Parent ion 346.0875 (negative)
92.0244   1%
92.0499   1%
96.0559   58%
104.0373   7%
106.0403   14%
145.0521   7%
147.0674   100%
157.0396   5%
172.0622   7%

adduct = [M-H]-
candidate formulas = C9H23ClN5O3PS (0.0 ppm), C16H15ClFN5O (-0.4 ppm), C19H16F3NS (-2.2 ppm), C10H17ClF3N5O3 (-7.0 ppm), C15H16F3NO5 (-9.5 ppm); 85 CHNOPSFCl formulas within 10 ppm
formula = C16H15ClFN5O
precursor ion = C16H14ClFN5O-
groups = urea, benzene ring, pyrazole, pyrimidine, aryl fluoride, aryl chloride
smiles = Cc1cc2nccc(NC(=O)NC(C)c3c(F)cccc3Cl)n2n1
name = 1-[1-(2-chloro-6-fluorophenyl)ethyl]-3-{2-methylpyrazolo[1,5-a]pyrimidin-7-yl}urea
instrument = Bruker timsTOF Pro 2
collision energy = 60 eV
ccs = 194.9
